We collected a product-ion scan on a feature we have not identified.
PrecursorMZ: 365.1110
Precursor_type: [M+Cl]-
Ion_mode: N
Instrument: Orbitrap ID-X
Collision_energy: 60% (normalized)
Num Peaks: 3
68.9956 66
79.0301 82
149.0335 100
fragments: 149.0335 C5H4F3N2-; 79.0301 C4H3N2-; 68.9956 CF3-
formula: C13H17F3N6O
groups: urea; pyrazole; trifluoromethyl
name: 3-(3-ethyl-1-methyl-1H-pyrazol-4-yl)-1-{[1-methyl-3-(trifluoromethyl)-1H-pyrazol-5-yl]methyl}urea
smiles: n1(C)nc(C(F)(F)F)cc1CNC(=O)Nc1cn(C)nc1CC
